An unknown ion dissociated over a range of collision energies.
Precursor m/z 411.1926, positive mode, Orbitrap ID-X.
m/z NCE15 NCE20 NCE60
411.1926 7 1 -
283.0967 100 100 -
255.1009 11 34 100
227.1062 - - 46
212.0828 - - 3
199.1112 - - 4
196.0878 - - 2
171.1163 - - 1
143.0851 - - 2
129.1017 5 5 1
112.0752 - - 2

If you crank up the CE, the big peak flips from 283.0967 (C17H15O4+) to 255.1009 (C16H15O3+).
Q: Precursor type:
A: [M+H]+
Q: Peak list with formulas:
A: 283.0967 C17H15O4+, 255.1009 C16H15O3+, 227.1062 C15H15O2+
Q: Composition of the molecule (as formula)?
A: C23H26N2O5
Q: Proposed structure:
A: Cc1oc2c(C)c3oc(=O)c(CC(=O)N4CCC(C(N)=O)CC4)c(C)c3cc2c1C
Q: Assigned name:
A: 1-[(2,3,5,9-tetramethyl-7-oxo-7H-furo[3,2-g]chromen-6-yl)acetyl]piperidine-4-carboxamide
